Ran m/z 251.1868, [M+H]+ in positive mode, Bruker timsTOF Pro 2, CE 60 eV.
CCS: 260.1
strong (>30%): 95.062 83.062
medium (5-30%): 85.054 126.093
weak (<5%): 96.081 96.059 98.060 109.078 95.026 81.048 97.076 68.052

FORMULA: C13H22N4O
SMILES: Cn1cncc1CNCC1CN(C2CC2)CCO1
